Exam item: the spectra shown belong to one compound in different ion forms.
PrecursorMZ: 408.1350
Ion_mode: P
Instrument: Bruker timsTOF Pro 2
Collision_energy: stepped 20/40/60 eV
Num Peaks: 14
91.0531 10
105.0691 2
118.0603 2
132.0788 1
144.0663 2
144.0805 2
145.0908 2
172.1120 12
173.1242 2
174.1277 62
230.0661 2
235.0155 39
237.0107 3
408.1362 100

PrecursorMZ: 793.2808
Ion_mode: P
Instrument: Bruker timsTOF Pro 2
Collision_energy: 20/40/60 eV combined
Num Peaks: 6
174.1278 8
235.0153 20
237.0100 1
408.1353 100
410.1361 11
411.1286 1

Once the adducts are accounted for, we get 385.1458 from 408.1350 as [M+Na]+; 385.1458 from 793.2808 as [2M+Na]+.
FORMULA: C20H23N3O3S
FRAGMENTS: from the [M+Na]+ precursor, 174.1277 C12H16N+, 172.1120 C12H14N+, 91.0531 C7H7+
NAME: 1-(1,2-benzoxazol-3-yl)-N-{1-[3-(pyrrolidin-1-yl)phenyl]ethyl}methanesulfonamide
SMILES: n1oc2ccccc2c1CS(=O)(=O)NC(C)c1cccc(N2CCCC2)c1
